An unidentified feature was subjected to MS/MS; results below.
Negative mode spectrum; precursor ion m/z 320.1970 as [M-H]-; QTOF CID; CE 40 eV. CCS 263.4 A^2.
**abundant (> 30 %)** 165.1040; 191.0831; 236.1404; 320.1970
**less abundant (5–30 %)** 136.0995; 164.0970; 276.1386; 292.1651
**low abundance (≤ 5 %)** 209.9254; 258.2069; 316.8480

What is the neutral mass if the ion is [M-H]-? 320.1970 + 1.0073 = 321.2043 Da.
At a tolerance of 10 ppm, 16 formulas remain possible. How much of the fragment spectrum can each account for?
C17H27N3O3 -3.0 ppm, 97%
C10H27N9OS -5.1 ppm, 98%
C15H32NO4P -8.2 ppm, 93%
Rather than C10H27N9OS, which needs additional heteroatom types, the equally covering C17H27N3O3 is selected (-3.0 ppm, RDBE 6).
Top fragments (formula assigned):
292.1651 C15H22N3O3-, loss of ethylene (C2H4)
276.1386 C14H18N3O3-, loss of C3H8
236.1404 C12H18N3O2-, loss of C5H8O
191.0831 C10H11N2O2-, loss of C7H15NO
165.1040 C9H13N2O-, loss of C8H13NO2
Interpreted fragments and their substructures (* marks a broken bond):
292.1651 *N(CC1CCCO1)C(=O)c1c(C)nc(C(C)(C)C)[nH]c1=O
236.1404 *N(CC)C(=O)c1c(C)nc(C(C)(C)C)[nH]c1=O
191.0831 *C(=O)c1c(C)nc(C(C)(C)C)[nH]c1=O
165.1040 *c1c(C)nc(C(C)(C)C)[nH]c1=O
The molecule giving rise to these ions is CCN(CC1CCCO1)C(=O)c1c(C)nc(C(C)(C)C)[nH]c1=O (C17H27N3O3).
